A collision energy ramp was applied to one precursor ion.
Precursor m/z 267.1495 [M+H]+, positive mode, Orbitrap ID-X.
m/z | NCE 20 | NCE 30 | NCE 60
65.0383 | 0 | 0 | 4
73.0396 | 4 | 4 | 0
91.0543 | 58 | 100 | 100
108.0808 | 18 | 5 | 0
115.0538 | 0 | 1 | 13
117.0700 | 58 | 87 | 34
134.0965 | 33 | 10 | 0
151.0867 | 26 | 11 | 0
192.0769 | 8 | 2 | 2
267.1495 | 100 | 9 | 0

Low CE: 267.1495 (C17H19N2O+) most intense. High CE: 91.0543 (C7H7+) most intense.
1. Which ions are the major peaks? 151.0867 C8H11N2O+; 134.0965 C9H12N+; 117.0700 C9H9+; 115.0538 C9H7+; 108.0808 C7H10N+; 91.0543 C7H7+
2. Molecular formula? C17H18N2O
3. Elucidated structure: O=C(NCc1ccccc1)NC1Cc2ccccc2C1
4. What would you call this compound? 1-benzyl-3-(2,3-dihydro-1H-inden-2-yl)urea
